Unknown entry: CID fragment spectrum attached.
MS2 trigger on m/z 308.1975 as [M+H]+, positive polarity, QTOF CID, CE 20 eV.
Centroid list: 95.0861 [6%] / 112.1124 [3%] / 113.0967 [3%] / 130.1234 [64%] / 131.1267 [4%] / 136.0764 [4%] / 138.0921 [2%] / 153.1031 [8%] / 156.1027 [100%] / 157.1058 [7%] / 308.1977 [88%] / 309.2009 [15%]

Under [M+H]+, neutral M equals 308.1975 - 1.0073 = 307.1902 Da.
There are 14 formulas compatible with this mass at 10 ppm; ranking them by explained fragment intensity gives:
C16H25N3O3 +2.1 ppm, 88%
C10H26N7O2P +5.4 ppm, 86%
C9H22FN9O2 +7.1 ppm, 86%
C13H26FN3O4 -1.7 ppm, 81%
Highest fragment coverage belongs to C16H25N3O3, which deviates by +2.1 ppm and has RDBE 6.
Fragment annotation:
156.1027 C8H14NO2+, loss of C8H12N2O
153.1031 C8H13N2O+, loss of C8H13NO2
136.0764 C8H10NO+, loss of C8H16N2O2
130.1234 C7H16NO+, loss of C9H10N2O2
113.0967 C7H13O+, loss of C9H13N3O2
112.1124 C7H14N+, loss of C9H12N2O3
95.0861 C7H11+, loss of C9H15N3O3
Structural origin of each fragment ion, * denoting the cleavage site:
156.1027 *C(=O)N1CC(C)C(C)(CO)C1
153.1031 *NCCc1cccnc1OC
136.0764 *CCc1cccnc1OC
130.1234 *N1CC(C)C(C)(CO)C1
Assigned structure C1(C)(CO)CN(C(=O)NCCc2cccnc2OC)CC1C; molecular formula C16H25N3O3.
